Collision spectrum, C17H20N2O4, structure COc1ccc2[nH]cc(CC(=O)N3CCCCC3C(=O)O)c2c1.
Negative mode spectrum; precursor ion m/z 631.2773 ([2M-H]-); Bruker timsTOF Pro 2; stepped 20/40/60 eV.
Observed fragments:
msms = [(128.072,32),(155.016,5),(158.061,5),(186.057,4),(227.119,5),(233.129,5),(270.113,6),(315.134,100)]
Ion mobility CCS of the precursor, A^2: 244.1
